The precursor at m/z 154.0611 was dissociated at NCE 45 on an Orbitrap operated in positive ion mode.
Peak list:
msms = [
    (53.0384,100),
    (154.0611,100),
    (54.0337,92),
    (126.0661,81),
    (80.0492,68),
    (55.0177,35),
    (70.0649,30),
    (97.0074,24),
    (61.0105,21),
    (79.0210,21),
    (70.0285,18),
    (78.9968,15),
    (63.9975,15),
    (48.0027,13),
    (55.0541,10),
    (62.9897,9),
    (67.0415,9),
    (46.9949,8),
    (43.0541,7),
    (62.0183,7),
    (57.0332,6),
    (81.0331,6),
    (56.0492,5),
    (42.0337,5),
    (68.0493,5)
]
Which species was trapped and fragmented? [M+H-H2O]+
Molecular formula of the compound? C6H9N3O3
Structural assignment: O=C(O)C(N)CCC(=O)C=[N+]=[N-]
Identify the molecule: (2S)-2-amino-6-diazo-5-oxohexanoic acid
